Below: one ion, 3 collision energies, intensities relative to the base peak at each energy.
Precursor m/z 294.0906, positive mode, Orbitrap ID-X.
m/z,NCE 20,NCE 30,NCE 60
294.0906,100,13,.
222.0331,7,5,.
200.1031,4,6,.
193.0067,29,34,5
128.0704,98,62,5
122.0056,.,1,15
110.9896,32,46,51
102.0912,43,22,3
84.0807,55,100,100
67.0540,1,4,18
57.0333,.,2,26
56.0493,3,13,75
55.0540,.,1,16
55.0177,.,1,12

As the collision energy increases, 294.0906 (C13H16N3O3S+) gives way to 84.0807 (C5H10N+) as the dominant ion.
{"adduct": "[M+H]+", "fragments": "193.0067 C8H5N2O2S+, 128.0704 C6H10NO2+, 122.0056 C6H4NS+, 102.0912 C5H12NO+, 84.0807 C5H10N+, 67.0540 C5H7+, 57.0333 C3H5O+, 56.0493 C3H6N+", "formula": "C13H15N3O3S", "smiles": "O=C(Nc1cc(-c2cccs2)on1)N1CCC(O)CC1", "name": "4-hydroxy-N-[5-(thiophen-2-yl)-1,2-oxazol-3-yl]piperidine-1-carboxamide"}
